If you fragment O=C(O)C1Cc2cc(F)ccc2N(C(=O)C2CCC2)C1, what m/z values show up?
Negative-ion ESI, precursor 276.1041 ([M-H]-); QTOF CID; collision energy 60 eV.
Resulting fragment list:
114.035 5 = C8H4N-, 128.050 2 = C9H6N-, 133.045 4 = C9H6F-, 134.041 100 = C8H5FN-, 147.048 6, 148.057 61 = C9H7FN-, 150.071 6 = C9H9FN-, 160.057 40 = C10H7FN-, 164.050 4, 171.049 4 = C11H6FN-, 176.052 10 = C10H7FNO-, 184.058 32 = C12H7FN-, 186.073 24 = C12H9FN-, 188.052 19 = C11H7FNO-, 202.067 2 = C12H9FNO-, 204.082 3 = C12H11FNO-
